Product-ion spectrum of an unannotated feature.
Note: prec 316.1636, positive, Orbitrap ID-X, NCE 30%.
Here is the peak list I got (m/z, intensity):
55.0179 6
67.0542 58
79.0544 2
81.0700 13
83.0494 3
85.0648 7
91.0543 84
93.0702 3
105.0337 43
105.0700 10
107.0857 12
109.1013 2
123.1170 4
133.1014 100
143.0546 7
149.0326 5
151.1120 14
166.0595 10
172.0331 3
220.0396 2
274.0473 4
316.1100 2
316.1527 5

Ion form [M+H]+; neutral M computed as 316.1636 - 1.0073 = 315.1563.
Of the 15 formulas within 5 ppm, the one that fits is C15H20F3N3O (+1.5 ppm, RDBE 6).
Fragment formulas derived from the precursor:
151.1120 C10H15O+, loss of C5H6F3N3
133.1014 C10H13+, loss of C5H8F3N3O
105.0337 C7H5O+, loss of C8H16F3N3
91.0543 C7H7+, loss of C8H14F3N3O
67.0542 C5H7+, loss of C10H14F3N3O
Interpreted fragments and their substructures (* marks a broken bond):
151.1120 *C(=O)C1CC1C1CCCCC1
Our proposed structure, O=C(NCc1ncc(C(F)(F)F)[nH]1)C1CC1C1CCCCC1, matches the formula C15H20F3N3O.
